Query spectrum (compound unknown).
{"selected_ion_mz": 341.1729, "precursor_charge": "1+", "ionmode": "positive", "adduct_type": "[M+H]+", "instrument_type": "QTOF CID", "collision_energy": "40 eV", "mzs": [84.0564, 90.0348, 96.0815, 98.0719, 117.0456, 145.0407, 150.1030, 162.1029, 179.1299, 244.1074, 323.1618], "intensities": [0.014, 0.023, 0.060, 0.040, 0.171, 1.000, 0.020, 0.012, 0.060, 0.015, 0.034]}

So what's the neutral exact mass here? 340.1648
For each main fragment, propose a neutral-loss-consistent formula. 323.1618 C17H19N6O+; 179.1299 C9H15N4+; 145.0407 C8H5N2O+; 117.0456 C7H5N2+; 98.0719 C4H8N3+; 96.0815 C6H10N+
Deduce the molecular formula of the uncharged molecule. C17H20N6O2
Name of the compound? 1-(1H-indazole-4-carbonyl)-3-[(4-methyl-4H-1,2,4-triazol-3-yl)methyl]piperidin-3-ol
Structural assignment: Cn1cnnc1CC1(O)CCCN(C(=O)c2cccc3[nH]ncc23)C1
